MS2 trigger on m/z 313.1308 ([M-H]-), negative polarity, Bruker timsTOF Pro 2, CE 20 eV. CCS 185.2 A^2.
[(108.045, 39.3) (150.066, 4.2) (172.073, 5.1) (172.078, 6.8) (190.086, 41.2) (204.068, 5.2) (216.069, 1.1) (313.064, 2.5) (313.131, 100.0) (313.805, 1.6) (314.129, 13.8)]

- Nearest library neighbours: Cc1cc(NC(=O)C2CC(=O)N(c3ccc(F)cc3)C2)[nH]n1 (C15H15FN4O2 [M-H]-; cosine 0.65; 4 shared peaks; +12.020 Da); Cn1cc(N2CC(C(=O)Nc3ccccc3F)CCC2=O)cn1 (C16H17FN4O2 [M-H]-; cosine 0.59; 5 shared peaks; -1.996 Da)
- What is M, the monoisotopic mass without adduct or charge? 314.1379
- Elemental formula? C16H18N4O3
- Precursor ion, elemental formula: C16H17N4O3-
- What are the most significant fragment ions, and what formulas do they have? 204.068 C11H10NO3-, 190.086 C11H12NO2-, 172.078 C11H10NO-, 150.066 C7H8N3O-, 108.045 C6H6NO-
- Tentative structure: Cn1cc(N2CC(C(=O)Nc3ccccc3O)CCC2=O)cn1
